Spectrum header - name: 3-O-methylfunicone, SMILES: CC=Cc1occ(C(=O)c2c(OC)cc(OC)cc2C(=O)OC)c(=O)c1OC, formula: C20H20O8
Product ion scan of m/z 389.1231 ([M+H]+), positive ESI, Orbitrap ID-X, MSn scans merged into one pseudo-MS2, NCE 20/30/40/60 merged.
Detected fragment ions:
INTENSE, over 30%:
69.0335, 109.0649, 211.0605, 233.0447, 241.0134, 284.0319, 299.0554, 329.1024, 357.0972
MODERATE, 5 to 30%:
51.0230, 53.0022, 53.0386, 65.0386, 66.0464, 68.9971, 77.0386, 137.0599, 165.0549, 193.0500, 256.0368
